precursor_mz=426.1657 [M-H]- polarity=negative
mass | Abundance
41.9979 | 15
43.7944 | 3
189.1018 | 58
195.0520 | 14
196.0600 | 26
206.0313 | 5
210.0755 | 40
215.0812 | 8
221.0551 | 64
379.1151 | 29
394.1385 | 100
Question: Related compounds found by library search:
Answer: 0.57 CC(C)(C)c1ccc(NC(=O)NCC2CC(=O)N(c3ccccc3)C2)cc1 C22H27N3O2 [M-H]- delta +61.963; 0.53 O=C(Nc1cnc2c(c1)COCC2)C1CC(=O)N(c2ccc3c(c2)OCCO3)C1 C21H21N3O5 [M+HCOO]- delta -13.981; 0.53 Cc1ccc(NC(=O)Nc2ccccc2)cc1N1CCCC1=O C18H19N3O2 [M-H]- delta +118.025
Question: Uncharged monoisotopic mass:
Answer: 427.1743
Question: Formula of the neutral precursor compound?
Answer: C22H25N3O6
Question: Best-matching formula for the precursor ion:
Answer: C22H24N3O6-
Question: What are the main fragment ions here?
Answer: 394.1385 C21H20N3O5-, 221.0551 C10H9N2O4-, 189.1018 C11H13N2O-
Question: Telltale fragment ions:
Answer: 41.9979 = cyanate
Question: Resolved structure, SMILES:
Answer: COC(=O)c1cc(OC)c(OC)cc1NC(=O)NCCc1c[nH]c2ccc(OC)cc12
Question: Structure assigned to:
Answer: methyl 4,5-dimethoxy-2-({[2-(5-methoxy-1H-indol-3-yl)ethyl]carbamoyl}amino)benzoate
Question: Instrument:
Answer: Orbitrap ID-X
Question: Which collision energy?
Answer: NCE 20%
